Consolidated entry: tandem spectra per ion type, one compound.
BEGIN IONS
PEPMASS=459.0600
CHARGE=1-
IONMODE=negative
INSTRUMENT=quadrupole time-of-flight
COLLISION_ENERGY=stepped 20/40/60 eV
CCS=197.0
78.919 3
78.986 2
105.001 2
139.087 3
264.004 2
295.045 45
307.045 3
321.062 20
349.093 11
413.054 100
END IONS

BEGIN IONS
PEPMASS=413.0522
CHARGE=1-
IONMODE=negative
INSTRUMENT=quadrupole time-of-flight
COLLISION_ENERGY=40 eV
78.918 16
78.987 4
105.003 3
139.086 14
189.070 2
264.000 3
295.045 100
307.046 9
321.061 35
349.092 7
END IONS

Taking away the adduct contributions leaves 414.0618 from 459.0600 as [M+HCOO]-; 414.0595 from 413.0522 as [M-H]-.
{"formula": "C17H23BrN2O3S", "fragments": "from the [M+HCOO]- precursor, 413.054 C17H22BrN2O3S-; 349.093 C17H22BrN2O-; 321.062 C15H18BrN2O-; 295.045 C13H16BrN2O-", "smiles": "O=C(CN1CCS(=O)(=O)CC1)NC1(c2ccc(Br)cc2)CCCC1"}
